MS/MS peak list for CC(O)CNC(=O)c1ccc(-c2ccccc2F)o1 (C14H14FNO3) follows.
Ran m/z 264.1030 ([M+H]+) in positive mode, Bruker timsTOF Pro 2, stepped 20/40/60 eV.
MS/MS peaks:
major (> 30 %): [133.045, 189.036]
moderate (5–30 %): [246.093]
minor (≤ 5 %): [83.030, 107.030, 264.105]
